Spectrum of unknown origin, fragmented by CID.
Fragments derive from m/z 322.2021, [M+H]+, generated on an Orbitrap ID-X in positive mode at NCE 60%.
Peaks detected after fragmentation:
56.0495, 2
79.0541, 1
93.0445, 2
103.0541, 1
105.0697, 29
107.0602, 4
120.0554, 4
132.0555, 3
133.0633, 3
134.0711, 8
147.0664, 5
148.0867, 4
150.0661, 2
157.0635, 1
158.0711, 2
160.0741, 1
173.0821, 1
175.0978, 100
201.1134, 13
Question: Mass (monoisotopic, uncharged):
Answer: 321.1953
Question: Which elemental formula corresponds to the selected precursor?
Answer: C19H24N5+
Question: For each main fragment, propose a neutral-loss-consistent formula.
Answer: 201.1134 C11H13N4+, 175.0978 C9H11N4+, 147.0664 C7H7N4+, 134.0711 C7H8N3+, 105.0697 C8H9+
Question: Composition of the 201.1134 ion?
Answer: C11H13N4+
Question: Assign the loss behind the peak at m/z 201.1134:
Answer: C8H11N
Question: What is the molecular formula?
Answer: C19H23N5
Question: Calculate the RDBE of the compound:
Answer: 11
Question: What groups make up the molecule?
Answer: tertiary amine; aniline nitrogen; benzene ring; piperazine; pyrazole
Question: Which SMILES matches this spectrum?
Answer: c1(N2CCN(CCc3ccccc3)CC2)nccn2nc(C)cc12
